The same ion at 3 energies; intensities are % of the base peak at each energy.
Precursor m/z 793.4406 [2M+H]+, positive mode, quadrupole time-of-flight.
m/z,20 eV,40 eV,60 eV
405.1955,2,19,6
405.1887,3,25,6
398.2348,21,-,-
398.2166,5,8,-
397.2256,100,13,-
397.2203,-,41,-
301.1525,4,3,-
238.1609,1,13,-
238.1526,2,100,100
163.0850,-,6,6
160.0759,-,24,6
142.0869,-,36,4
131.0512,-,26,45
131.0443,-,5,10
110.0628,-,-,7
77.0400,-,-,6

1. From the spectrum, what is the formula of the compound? C22H28N4O3
2. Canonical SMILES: COCCN1C(=O)CC(CNCc2cc3ccccc3o2)C1c1cnn(C)c1C
